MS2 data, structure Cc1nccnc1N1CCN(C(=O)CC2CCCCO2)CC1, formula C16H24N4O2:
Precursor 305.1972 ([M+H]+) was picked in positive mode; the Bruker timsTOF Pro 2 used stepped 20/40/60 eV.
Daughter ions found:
305.198 999
205.109 31
179.130 902
136.087 660
127.076 56
109.077 57
93.045 76
85.066 240
81.071 64
79.055 44
CCS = 176.6
